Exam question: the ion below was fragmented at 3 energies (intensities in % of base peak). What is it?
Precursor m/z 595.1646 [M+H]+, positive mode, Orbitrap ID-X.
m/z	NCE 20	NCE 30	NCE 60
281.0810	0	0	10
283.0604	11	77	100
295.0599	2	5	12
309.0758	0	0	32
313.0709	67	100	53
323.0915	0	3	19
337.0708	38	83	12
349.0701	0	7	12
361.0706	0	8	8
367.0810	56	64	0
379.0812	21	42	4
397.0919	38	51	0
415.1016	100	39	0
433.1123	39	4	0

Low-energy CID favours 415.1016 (C21H19O9+), whereas high-energy CID favours 283.0604 (C16H11O5+).
Question: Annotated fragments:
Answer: 433.1123 C21H21O10+, 415.1016 C21H19O9+, 397.0919 C21H17O8+, 379.0812 C21H15O7+, 367.0810 C20H15O7+, 349.0701 C20H13O6+, 337.0708 C19H13O6+, 313.0709 C17H13O6+
Question: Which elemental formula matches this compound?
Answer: C27H30O15
Question: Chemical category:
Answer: Phenylpropanoids and polyketides / Flavonoids
Question: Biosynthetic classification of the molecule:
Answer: Shikimates and Phenylpropanoids / Flavonoids
Question: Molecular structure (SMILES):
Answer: O=c1cc(-c2ccc(O)cc2)oc2cc(OC3OC(CO)C(O)C(O)C3O)c(C3OC(CO)C(O)C(O)C3O)c(O)c12
Question: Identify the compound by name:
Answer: Saponarin
Question: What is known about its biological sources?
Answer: Plagiomnium cuspidatum, Hordeum vulgare, Bryonia dioica, Bryonia alba
